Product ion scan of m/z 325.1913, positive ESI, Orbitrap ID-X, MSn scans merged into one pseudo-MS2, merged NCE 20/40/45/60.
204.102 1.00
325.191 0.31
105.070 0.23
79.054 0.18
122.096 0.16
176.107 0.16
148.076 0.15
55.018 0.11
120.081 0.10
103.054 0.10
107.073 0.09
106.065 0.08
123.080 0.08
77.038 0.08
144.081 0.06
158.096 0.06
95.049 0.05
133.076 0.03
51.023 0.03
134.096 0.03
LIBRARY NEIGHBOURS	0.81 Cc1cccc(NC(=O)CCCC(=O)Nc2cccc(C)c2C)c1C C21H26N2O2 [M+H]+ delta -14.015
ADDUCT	[M+H]+
CANDIDATE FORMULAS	C11H26FN6O2P (+0.4 ppm), C20H24N2O2 (+0.8 ppm), C10H22F2N8O2 (+2.0 ppm), C17H25FN2O3 (-2.8 ppm), C19H29ClO2 (-4.9 ppm); 15 CHNOPSFCl formulas within 5 ppm
FORMULA	C20H24N2O2
GROUPS	amide; benzene ring
SMILES	Cc1cc(C)cc(NC(=O)CCC(=O)Nc2cc(C)cc(C)c2)c1
